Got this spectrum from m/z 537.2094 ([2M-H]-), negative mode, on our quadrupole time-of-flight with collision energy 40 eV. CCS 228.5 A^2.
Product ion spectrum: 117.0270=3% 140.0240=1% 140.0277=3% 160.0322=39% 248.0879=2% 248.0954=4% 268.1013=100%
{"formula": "C11H13F2N5O", "fragments": "268.1013 C11H12F2N5O-; 248.0954 C11H11FN5O-", "smiles": "c1(CNC(=O)c2cc(C(F)F)[nH]n2)c(C)n[nH]c1C"}
